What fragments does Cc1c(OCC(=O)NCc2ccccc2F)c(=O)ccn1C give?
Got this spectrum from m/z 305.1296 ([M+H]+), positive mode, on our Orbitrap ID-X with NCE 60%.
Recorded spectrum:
- 94.065; 2%
- 122.060; 6%
- 152.070; 100%
- 180.065; 10%
